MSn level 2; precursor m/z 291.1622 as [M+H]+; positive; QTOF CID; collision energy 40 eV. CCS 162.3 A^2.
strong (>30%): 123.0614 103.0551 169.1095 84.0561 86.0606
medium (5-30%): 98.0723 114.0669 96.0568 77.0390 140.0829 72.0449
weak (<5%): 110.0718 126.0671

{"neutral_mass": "290.1543", "candidate_formulas": "C15H19FN4O (+2.2 ppm), C15H27FS2 (+3.8 ppm), C14H24ClFN2O (-4.1 ppm), C16H28Cl2 (-6.5 ppm), C14H23FO5 (+6.8 ppm); 17 CHNOPSFCl formulas within 10 ppm", "formula": "C15H19FN4O", "diagnostic_ions": "77.0390 = phenyl", "groups": "tertiary amine; benzene ring; morpholine; aryl fluoride", "smiles": "Cn1cnnc1C1CN(C(C)c2ccccc2F)CCO1"}
